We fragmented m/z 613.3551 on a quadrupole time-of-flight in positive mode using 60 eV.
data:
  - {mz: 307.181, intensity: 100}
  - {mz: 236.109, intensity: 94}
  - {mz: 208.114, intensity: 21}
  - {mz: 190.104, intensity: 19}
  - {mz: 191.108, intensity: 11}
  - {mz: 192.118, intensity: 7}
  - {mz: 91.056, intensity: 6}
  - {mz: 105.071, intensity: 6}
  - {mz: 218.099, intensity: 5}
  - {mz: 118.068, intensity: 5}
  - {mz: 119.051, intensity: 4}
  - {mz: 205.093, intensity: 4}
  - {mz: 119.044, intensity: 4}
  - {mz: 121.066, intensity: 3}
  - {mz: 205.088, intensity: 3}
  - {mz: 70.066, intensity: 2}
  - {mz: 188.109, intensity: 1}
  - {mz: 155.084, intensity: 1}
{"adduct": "[2M+H]+", "formula": "C17H23FN2O2", "fragments": "307.181 C17H24FN2O2+; 236.109 C13H15FNO2+; 192.118 C12H15FN+; 105.071 C5H10FO+; 91.056 C4H8FO+", "smiles": "O=C(c1ccc(CN2CCCC2)cc1)N1CC(F)CC1CO"}
